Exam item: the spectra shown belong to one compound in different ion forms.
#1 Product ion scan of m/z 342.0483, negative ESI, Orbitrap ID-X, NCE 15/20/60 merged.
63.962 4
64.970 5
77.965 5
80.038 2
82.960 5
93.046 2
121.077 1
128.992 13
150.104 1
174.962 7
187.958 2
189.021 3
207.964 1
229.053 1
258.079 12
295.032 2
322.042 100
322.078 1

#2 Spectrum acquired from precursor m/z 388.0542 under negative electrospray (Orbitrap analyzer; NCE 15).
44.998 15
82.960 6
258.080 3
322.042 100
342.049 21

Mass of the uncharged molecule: 343.0556 from 342.0483 as [M-H]-, 343.0560 from 388.0542 as [M+HCOO]-.
formula	C14H15ClFN3O2S
fragments	from the [M-H]- precursor, 322.042 C14H13ClN3O2S-, 174.962 C6H4ClO2S-, 128.992 C6H3ClF-, 77.965 NO2S-, 64.970 HO2S-
smiles	O=S(=O)(c1cc(Cl)ccc1F)N1CCCC(c2ncc[nH]2)C1
